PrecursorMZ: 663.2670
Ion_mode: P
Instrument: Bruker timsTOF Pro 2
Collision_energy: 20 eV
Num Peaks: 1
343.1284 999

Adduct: [2M+Na]+
Formula: C17H16N6O
Fragments: 343.1284 C17H16N6NaO+
Rdbe: 13
